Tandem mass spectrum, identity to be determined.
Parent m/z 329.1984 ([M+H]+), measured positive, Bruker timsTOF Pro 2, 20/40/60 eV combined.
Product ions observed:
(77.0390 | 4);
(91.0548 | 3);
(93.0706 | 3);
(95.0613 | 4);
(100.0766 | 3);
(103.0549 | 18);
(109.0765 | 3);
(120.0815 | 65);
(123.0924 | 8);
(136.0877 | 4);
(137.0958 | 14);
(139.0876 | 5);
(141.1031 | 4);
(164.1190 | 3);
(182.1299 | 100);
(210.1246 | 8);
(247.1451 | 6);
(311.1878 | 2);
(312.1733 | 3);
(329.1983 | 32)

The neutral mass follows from [M+H]+ as 329.1984 - 1.0073 = 328.1911 Da.
27 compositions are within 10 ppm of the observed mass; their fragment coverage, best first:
C18H24N4O2 +3.6 ppm, 100%
C11H21FN10O +8.3 ppm, 99%
C15H25FN4O3 +0.2 ppm, 98%
C15H28N4O2S -6.6 ppm, 96%
In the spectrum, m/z 312.1733 is attributed to C18H22N3O2+ from C18H24N4O2, which C11H21FN10O cannot reproduce.
Going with C18H24N4O2 here - most fragments fit it, +3.6 ppm off, RDBE 9.
Product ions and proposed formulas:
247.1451 C14H19N2O2+, loss of C4H6N2
210.1246 C10H16N3O2+, loss of C8H9N
182.1299 C9H16N3O+, loss of C9H9NO
139.0876 C7H11N2O+, loss of C11H14N2O
123.0924 C7H11N2+, loss of C11H14N2O2
120.0815 C8H10N+, loss of C10H15N3O2; phenylalanine immonium
103.0549 C8H7+, loss of C10H18N4O2
Identified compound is (2S)-2-amino-1-[2-methyl-2-(1-methyl-1H-pyrazol-4-yl)morpholin-4-yl]-3-phenylpropan-1-one; C18H24N4O2; n1(C)cc(C2(C)CN(C(=O)C(N)Cc3ccccc3)CCO2)cn1
